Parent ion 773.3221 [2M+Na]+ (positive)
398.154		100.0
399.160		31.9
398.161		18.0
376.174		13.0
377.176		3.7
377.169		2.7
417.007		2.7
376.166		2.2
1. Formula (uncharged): C18H24F3NO4
2. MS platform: Bruker timsTOF Pro 2
3. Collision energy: 20 eV
4. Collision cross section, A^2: 261.9
